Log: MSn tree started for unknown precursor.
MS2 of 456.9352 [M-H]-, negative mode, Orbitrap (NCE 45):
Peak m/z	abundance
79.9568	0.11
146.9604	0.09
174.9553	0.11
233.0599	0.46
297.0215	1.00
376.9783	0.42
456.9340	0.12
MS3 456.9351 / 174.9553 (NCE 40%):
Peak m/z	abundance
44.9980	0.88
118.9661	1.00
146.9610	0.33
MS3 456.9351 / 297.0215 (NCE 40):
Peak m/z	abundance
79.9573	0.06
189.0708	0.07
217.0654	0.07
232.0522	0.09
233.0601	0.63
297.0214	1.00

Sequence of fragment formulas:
C16H9O10S3-, minus O6S2 gives C16H9O4S-
FORMULA	C16H10O10S3
CLASS	Benzenoids > Pyrenes
SMILES	Oc1cc(S(=O)(=O)O)c2ccc3c(S(=O)(=O)O)cc(S(=O)(=O)O)c4ccc1c2c43
NAME	8-Hydroxypyrene-1,3,6-trisulfonic acid
